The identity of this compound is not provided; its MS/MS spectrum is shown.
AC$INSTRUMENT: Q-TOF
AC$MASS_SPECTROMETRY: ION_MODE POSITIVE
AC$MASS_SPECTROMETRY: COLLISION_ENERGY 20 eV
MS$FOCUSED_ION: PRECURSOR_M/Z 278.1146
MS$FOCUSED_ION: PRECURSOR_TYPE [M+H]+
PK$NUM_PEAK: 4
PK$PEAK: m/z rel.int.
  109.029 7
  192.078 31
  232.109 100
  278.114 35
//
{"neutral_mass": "277.1063", "fragments": "232.109 C12H14N3O2+; 192.078 C9H10N3O2+; 109.029 C6H5O2+", "neutral_losses": "CH2O2 (formic acid (or H2O + CO)) to 232.109", "formula": "C13H15N3O4", "rdbe": "8", "smiles": "Cc1cc(C(=O)Nc2cnn(C(C)(C)C(=O)O)c2)co1"}
